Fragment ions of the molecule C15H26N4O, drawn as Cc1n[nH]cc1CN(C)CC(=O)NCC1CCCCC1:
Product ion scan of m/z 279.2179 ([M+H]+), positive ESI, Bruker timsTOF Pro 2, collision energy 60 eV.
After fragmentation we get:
strong (>30%): 95.0609
medium (5-30%): 68.0497 97.1018 66.0343 114.1285
CCS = 174.2
